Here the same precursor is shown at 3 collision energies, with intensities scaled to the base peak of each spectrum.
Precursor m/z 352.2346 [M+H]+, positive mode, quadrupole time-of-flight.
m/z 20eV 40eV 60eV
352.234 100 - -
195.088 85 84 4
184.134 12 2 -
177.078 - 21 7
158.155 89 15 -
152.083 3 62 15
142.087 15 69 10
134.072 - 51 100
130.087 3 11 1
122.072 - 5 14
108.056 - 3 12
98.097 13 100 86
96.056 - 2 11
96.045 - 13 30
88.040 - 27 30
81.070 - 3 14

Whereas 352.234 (C17H30N5O3+) is the most intense fragment under gentle conditions, 134.072 (C7H8N3+) prevails under harsh ones.
Assign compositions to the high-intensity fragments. 195.088 C8H11N4O2+, 184.134 C10H18NO2+, 177.078 C8H9N4O+, 158.155 C9H20NO+, 152.083 C7H10N3O+, 142.087 C7H12NO2+, 134.072 C7H8N3+, 122.072 C6H8N3+. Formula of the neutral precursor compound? C17H29N5O3. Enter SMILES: N1(C(=O)NCc2nnc(C3CCCO3)[nH]2)CCCC(OCCC)CC1.
